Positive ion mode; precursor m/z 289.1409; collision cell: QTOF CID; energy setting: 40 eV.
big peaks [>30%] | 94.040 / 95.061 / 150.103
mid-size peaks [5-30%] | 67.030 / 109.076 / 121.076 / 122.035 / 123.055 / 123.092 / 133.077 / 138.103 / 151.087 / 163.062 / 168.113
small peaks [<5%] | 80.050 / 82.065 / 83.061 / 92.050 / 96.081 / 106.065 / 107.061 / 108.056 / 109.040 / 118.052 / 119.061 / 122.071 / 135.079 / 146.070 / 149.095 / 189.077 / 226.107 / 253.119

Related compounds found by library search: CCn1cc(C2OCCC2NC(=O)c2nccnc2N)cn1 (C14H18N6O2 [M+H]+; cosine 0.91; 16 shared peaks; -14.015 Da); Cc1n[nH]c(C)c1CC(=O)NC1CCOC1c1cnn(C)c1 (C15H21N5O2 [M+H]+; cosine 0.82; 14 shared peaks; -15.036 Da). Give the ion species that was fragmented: [M+H]+. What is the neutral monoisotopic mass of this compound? 288.1335. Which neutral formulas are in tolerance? C13H16N6O2 (+0.5 ppm), C8H17ClN10 (+3.5 ppm), C15H25ClOS (+7.5 ppm), C14H25O2PS (+8.1 ppm); 29 CHNOPSFCl formulas within 10 ppm. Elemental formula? C13H16N6O2. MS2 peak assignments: 150.103 C8H12N3+, 133.077 C8H9N2+, 121.076 C7H9N2+, 95.061 C5H7N2+, 94.040 C4H4N3+. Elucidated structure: C(=O)(NC1CCOC1c1cnn(C)c1)c1nccnc1N.
